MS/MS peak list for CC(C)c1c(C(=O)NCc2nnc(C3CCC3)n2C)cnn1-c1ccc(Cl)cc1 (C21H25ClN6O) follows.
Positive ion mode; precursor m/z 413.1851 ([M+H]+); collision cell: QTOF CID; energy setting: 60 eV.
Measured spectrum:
247.0637 100
231.0322 76
197.0713 57
211.0868 37
203.0377 26
178.0398 25
219.0685 20
169.0763 20
183.0916 17
204.0442 14
138.0106 12
191.0385 12
122.0716 12
205.0171 12
Ion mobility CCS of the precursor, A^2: 213.7
